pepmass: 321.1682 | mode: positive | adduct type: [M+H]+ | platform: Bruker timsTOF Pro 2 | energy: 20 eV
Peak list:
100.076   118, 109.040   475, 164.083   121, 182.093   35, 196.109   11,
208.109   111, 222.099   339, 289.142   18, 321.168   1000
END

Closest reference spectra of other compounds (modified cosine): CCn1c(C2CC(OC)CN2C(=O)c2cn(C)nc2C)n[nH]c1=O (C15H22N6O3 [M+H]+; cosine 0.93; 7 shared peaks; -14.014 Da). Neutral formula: C14H20N6O3. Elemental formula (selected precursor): C14H21N6O3+. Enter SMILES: CCn1c(C2CC(OC)CN2C(=O)c2cnn(C)c2)n[nH]c1=O.
